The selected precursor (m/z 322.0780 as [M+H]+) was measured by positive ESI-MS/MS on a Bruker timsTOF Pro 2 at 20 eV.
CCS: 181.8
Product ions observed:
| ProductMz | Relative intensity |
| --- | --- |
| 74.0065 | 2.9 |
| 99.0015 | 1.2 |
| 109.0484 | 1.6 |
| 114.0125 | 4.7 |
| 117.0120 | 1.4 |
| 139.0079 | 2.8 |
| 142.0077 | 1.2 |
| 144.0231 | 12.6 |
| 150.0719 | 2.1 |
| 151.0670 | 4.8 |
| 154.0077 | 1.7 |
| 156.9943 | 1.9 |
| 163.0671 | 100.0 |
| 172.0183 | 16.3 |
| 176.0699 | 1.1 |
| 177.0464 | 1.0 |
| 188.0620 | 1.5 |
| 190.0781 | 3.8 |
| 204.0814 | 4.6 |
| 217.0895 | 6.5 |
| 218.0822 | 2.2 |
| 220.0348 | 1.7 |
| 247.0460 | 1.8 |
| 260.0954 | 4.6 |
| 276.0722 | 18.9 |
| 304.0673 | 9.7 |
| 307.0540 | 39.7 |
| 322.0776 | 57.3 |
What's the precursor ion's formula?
C13H13FN5O2S+
Assign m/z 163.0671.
C9H8FN2+
MolecularFormula:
C13H12FN5O2S
Calc. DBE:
10
Connectivity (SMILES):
Cc1ccc(-c2noc(Cn3cnnc3S(C)=O)n2)cc1F
